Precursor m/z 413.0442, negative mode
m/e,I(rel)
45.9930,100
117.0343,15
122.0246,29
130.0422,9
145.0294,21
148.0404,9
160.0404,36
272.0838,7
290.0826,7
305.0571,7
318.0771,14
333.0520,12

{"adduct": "[M-H]-", "neutral_mass": "414.0522", "formula": "C19H14N2O7S", "fragments": "160.0404 C9H6NO2-; 122.0246 C6H4NO2-; 45.9930 NO2-", "rdbe": "14", "smiles": "O=C1C(=Cc2ccc([N+](=O)[O-])cc2)CS(=O)(=O)CC1=Cc1ccc([N+](=O)[O-])cc1", "instrument": "Orbitrap ID-X", "collision_energy": "60% (normalized)"}
